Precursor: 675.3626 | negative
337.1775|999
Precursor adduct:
[2M-H]-
Candidate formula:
C18H22N6O
Product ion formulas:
337.1775 C18H21N6O-
Instrument:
Bruker timsTOF Pro 2
Collision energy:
40 eV
Collision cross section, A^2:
260.8
